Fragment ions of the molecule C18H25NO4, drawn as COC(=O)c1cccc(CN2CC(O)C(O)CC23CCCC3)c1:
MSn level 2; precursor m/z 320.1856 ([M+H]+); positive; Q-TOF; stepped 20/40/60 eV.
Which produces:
strong (>30%): 320.187 149.060 119.050
medium (5-30%): 178.087 91.055
weak (<5%): 238.108 106.042
